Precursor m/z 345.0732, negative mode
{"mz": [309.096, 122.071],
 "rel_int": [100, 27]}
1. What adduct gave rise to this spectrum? [M+Cl]-
2. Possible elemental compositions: C13H24Cl2N2S (+0.2 ppm), C16H19FO3S (-0.3 ppm), C14H13F3N4O (-1.1 ppm), C9H11FN10O2 (-4.0 ppm); 25 CHNOPSFCl formulas within 5 ppm
3. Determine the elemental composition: C14H13F3N4O
4. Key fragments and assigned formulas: 309.096 C14H12F3N4O-
5. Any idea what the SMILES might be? O=C(Nc1ccccc1C(F)(F)F)N1CCc2nc[nH]c2C1
6. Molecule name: N-[2-(TRIFLUOROMETHYL)PHENYL]-1H,4H,5H,6H,7H-IMIDAZO[4,5-C]PYRIDINE-5-CARBOXAMIDE
7. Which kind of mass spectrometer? Orbitrap ID-X
8. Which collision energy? NCE 20
